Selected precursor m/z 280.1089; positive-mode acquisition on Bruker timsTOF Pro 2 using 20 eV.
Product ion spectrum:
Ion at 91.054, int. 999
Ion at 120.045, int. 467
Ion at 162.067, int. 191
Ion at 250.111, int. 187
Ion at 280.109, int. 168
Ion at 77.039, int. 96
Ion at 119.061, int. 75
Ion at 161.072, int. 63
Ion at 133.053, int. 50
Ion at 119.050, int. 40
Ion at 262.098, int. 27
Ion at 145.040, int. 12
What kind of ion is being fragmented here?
[M+H]+
MolecularFormula:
C16H13N3O2
Which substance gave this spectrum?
2-phenyl-N-(4-phenyl-1,2,5-oxadiazol-3-yl)acetamide
Best-matching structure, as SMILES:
O=C(Cc1ccccc1)Nc1nonc1-c1ccccc1
